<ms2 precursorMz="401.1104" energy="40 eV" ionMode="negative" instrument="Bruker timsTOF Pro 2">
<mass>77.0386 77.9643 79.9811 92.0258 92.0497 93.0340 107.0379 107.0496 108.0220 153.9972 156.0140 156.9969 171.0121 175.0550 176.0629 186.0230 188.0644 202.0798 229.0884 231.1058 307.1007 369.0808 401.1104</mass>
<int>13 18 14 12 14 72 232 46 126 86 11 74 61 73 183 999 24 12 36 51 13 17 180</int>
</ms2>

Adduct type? [M-H]-. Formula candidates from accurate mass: C15H25ClF2N2O4S (-3.7 ppm), C19H19FN4O3S (+3.7 ppm), C13H24F2N4O4S2 (-7.5 ppm); 180 CHNOPSFCl formulas within 10 ppm. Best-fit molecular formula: C19H19FN4O3S. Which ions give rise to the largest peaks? 231.1058 C12H12FN4-, 186.0230 C7H8NO3S-, 176.0629 C9H7FN3-, 171.0121 C7H7O3S-, 156.9969 C6H5O3S-, 153.9972 C6H4NO2S-, 107.0496 C7H7O-, 93.0340 C6H5O-. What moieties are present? methoxy; sulfonamide; benzene ring; aryl fluoride. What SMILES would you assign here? c1cc(-c2nnc3n2CC(NS(=O)(=O)c2ccccc2OC)CC3)ccc1F.
